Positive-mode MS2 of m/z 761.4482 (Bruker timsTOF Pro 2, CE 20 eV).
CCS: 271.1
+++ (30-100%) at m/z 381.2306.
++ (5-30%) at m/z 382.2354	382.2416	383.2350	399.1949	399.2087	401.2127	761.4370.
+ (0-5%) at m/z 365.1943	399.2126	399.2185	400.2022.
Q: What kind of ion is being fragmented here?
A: [2M+H]+
Q: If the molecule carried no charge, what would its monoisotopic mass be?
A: 380.2212
Q: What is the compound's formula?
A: C22H28N4O2
